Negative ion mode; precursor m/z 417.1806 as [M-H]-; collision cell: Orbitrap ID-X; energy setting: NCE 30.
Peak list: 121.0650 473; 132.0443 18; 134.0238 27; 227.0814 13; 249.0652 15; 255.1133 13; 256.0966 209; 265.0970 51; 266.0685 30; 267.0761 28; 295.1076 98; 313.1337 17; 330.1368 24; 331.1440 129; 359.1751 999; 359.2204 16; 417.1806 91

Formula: C25H26N2O4
Smiles: CCOc1ccccc1NC(=O)c1cccc(NC(=O)COc2c(C)cccc2C)c1
